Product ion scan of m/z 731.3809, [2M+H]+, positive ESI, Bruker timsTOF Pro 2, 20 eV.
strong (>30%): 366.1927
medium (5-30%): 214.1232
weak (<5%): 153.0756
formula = C20H23N5O2
smiles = c12ccccc1cccc2COC1CN(C(=O)NC(C)c2nncn2C)C1
